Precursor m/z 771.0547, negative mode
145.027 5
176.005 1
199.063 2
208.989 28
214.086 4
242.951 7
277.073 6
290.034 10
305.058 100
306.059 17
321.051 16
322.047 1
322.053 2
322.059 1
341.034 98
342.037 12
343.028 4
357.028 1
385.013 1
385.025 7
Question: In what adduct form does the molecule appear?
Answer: [2M-H]-
Question: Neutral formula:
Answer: C13H14ClF3N2O4S
Question: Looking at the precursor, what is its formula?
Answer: C26H27Cl2F6N4O8S2-
Question: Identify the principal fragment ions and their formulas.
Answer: 305.058 C12H12F3N2O2S-; 145.027 C7H4F3-
Question: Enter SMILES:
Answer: O=C(O)CN1CCN(S(=O)(=O)c2cc(C(F)(F)F)ccc2Cl)CC1
Question: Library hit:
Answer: 2-{4-[2-chloro-5-(trifluoromethyl)benzenesulfonyl]piperazin-1-yl}acetic acid
Question: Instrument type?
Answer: Bruker timsTOF Pro 2
Question: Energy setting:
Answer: 60 eV
Question: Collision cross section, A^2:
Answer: 242.1
